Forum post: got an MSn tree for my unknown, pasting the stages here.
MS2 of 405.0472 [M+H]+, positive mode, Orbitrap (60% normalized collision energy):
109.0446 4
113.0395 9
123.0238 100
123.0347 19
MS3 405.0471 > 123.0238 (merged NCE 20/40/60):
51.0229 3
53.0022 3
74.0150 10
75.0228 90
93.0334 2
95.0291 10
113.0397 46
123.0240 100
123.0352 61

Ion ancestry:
C19H15ClFN2O3S+ -(C12H11ClN2O2S)-> C7H4FO+
Best-fit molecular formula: C19H14ClFN2O3S
Translate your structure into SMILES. COc1ccc(-n2ccnc(SCC(=O)c3ccc(F)cc3)c2=O)cc1Cl
